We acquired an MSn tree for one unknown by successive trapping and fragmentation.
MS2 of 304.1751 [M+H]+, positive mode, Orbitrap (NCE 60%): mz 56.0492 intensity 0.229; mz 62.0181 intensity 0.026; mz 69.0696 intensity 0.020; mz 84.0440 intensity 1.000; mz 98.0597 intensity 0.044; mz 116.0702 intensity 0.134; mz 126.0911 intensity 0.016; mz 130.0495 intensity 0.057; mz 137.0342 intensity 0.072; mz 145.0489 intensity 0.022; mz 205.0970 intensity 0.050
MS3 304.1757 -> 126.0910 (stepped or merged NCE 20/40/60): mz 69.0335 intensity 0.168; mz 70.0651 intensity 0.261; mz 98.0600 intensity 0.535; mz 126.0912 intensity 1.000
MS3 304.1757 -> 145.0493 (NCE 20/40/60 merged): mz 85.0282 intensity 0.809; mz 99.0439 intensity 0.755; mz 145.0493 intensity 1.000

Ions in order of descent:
C14H26NO6+ -(C7H14O5)-> C7H12NO+
C14H26NO6+ -(C8H17NO2)-> C6H9O4+
FORMULA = C14H25NO6
SMILES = COC(=O)CCC(NC(=O)OC(C)C)C(=O)OC(C)(C)C
